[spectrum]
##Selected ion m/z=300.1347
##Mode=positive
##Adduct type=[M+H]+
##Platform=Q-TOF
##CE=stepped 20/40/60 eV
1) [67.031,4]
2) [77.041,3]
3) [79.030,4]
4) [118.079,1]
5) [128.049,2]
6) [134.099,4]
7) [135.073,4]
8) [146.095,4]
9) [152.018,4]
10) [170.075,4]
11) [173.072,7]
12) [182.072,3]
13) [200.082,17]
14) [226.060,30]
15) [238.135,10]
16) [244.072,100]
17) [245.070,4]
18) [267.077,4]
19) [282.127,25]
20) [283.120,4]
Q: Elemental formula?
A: C16H17N3O3
Q: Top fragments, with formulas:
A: 282.127 C16H16N3O2+, 267.077 C15H11N2O3+, 244.072 C12H10N3O3+, 238.135 C15H16N3+, 200.082 C11H10N3O+, 182.072 C11H8N3+, 134.099 C9H12N+, 79.030 C4H3N2+
Q: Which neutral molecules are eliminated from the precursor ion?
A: H2O (water) to 282.127; C4H8 (butene) to 244.072
Q: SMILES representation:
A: CC(C)(C)c1ccc(NC(=O)c2cnc(C(=O)O)cn2)cc1
